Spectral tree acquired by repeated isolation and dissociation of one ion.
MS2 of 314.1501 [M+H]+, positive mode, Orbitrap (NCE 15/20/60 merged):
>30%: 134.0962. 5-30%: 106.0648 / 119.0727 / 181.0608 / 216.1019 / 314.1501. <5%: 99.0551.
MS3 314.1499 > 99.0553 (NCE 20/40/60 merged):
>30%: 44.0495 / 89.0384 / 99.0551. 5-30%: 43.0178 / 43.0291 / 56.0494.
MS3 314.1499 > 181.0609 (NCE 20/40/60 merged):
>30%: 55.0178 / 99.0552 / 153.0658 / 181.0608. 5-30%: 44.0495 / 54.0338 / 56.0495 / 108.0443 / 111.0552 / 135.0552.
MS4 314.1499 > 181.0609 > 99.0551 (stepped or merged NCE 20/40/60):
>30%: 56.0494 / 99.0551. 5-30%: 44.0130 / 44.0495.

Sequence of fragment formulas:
C17H20N3O3+ -(C13H13NO2)-> C4H7N2O+
C17H20N3O3+ -(C9H11N)-> C8H9N2O3+ -(C4H2O2)-> C4H7N2O+
formula: C17H19N3O3
smiles: CCc1ccc(N2CC(C(=O)Nc3cc(C)on3)CC2=O)cc1
name: 1-(4-ethylphenyl)-N-(5-methyl-1,2-oxazol-3-yl)-5-oxopyrrolidine-3-carboxamide
